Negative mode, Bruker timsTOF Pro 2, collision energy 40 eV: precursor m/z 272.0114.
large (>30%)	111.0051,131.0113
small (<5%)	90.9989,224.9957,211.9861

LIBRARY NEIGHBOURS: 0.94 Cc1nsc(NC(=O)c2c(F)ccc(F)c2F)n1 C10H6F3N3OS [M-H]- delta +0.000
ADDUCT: [M-H]-
NEUTRAL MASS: 273.0184
FORMULA: C10H6F3N3OS
FRAGMENTS: 131.0113 C6H2F3-; 111.0051 C6HF2-; 90.9989 C6F-
GROUPS: amide, benzene ring, aryl fluoride
SMILES: Cc1nsc(NC(=O)c2c(F)cc(F)cc2F)n1
